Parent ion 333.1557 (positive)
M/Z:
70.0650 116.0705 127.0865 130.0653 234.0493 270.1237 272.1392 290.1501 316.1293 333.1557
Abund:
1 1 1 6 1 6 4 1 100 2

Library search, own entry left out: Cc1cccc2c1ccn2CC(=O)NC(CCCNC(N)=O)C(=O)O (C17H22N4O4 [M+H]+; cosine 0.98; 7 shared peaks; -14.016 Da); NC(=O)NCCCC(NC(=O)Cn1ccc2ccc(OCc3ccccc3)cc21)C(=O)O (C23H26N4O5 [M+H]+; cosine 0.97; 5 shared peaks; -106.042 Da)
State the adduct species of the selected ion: [M+H]+
Which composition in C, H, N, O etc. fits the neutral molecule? C16H20N4O4
Any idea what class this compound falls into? Organic acids and derivatives > Carboxylic acids and derivatives > Amino acids, peptides, and analogues
In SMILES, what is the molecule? NC(=O)NCCCC(NC(=O)Cn1ccc2ccccc21)C(=O)O
Library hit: EiM08-11096
Instrument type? Orbitrap ID-X
Which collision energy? NCE 15
